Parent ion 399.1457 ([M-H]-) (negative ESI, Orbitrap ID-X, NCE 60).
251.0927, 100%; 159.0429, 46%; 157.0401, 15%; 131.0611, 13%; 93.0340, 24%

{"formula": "C23H20N4O3", "smiles": "CCOc1ccccc1C(=O)Nc1ccc(-n2c(C)nc3ncccc3c2=O)cc1"}
